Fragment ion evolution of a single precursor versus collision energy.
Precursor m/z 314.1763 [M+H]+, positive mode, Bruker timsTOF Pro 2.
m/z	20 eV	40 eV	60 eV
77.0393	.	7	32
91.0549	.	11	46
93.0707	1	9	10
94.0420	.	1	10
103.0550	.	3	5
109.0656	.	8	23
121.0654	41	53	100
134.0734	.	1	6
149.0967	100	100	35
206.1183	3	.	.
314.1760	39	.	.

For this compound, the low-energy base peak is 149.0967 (C10H13O+) and the high-energy base peak is 121.0654 (C8H9O+).
- Which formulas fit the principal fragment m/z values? 149.0967 C10H13O+; 121.0654 C8H9O+; 109.0656 C7H9O+; 94.0420 C6H6O+; 91.0549 C7H7+; 77.0393 C6H5+
- Provide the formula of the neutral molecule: C19H23NO3
- Annotation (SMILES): COc1ccc(C(C)(C)C(=O)N2CCCc3occc3C2)cc1
